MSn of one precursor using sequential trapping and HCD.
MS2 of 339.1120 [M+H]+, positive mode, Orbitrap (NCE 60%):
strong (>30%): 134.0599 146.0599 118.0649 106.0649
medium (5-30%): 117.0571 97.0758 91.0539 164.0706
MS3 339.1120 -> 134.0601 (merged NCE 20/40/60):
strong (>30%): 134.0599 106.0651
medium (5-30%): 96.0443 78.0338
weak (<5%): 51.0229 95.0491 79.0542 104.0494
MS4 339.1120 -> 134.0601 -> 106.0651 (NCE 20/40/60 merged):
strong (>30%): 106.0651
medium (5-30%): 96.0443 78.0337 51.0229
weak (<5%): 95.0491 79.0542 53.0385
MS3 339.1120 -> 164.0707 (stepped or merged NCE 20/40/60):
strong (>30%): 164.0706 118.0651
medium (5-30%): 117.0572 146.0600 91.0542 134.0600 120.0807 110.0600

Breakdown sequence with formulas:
C14H19N4O4S+ -(C6H11N3O3S)-> C8H8NO+ -(CO)-> C7H8N+
C14H19N4O4S+ -(C5H9N3O2S)-> C9H10NO2+
1. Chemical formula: C14H18N4O4S
2. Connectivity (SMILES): O=C(O)C(CNS(=O)(=O)c1c(C)cnn1C)Cc1ccccn1
